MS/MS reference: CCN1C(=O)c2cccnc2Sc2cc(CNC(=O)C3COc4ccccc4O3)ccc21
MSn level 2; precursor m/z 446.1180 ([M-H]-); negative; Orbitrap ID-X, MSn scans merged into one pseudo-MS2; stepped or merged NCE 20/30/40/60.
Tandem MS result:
Ion m/z	91.019	108.022	109.029
norm. int.	7	24	100
